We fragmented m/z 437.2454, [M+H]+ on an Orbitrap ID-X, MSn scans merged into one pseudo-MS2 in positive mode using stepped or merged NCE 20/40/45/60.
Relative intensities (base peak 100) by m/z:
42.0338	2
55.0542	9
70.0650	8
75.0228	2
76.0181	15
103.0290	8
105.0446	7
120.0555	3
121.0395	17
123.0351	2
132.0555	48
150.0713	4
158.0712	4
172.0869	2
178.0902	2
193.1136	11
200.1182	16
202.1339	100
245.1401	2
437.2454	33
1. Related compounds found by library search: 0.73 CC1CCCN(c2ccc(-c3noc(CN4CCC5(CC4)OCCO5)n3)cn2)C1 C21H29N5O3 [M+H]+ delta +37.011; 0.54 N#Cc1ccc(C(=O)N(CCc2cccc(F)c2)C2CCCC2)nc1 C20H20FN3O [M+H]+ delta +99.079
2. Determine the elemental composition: C24H29FN6O
3. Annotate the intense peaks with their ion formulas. 193.1136 C11H14FN2+, 132.0555 C7H6N3+, 121.0395 C6H5N2O+, 105.0446 C6H5N2+, 103.0290 C6H3N2+, 76.0181 C5H2N+, 70.0650 C4H8N+, 55.0542 C4H7+
4. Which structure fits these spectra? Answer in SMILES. N1(c2ccccc2F)CCN(Cc2nc(-c3ccc(N4CCC(C)CC4)nc3)no2)CC1
